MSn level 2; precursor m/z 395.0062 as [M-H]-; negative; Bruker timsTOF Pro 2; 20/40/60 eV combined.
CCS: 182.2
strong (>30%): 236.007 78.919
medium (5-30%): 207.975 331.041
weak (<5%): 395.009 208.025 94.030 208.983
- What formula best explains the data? C16H17BrN2O3S
- 2D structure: Cc1cc(CS(=O)(=O)N2CC3(CCC3)c3cc(Br)ccc32)no1
